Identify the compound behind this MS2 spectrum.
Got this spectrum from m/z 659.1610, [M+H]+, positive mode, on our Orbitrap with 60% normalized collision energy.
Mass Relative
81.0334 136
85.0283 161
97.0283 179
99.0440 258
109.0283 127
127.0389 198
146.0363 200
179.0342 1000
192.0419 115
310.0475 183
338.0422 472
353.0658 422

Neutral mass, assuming [M+H]+: 659.1610 - 1.0073 = 658.1537 Da.
659 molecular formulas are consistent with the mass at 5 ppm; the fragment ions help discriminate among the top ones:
C26H27N8O11P +0.1 ppm, 100%
C34H33Cl2FO8 +0.1 ppm, 100%
C31H21F3N8O6 +0.2 ppm, 100%
C33H24F6N2O6 -0.2 ppm, 100%
C31H30O16 +0.5 ppm, 100%
Rather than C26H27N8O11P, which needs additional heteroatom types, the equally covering C31H30O16 is selected (+0.5 ppm, RDBE 17).
Consistent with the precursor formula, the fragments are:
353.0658 C19H13O7+, loss of C12H18O9
338.0422 C18H10O7+, loss of C13H21O9
310.0475 C17H10O6+, loss of C14H21O10
179.0342 C9H7O4+, loss of C22H24O12
146.0363 C9H6O2+, loss of C22H25O14
127.0389 C6H7O3+, loss of C25H24O13
99.0440 C5H7O2+, loss of C26H24O14
97.0283 C5H5O2+, loss of C26H26O14
85.0283 C4H5O2+, loss of C27H26O14
The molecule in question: HY-N8128 (C31H30O16), SMILES COc1cc2cc(Oc3ccc4ccc(=O)oc4c3)c(=O)oc2cc1OC1OC(COC(=O)CC(C)(O)CC(=O)O)C(O)C(O)C1O.
A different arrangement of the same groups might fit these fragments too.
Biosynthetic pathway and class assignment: Shikimates and Phenylpropanoids > Coumarins
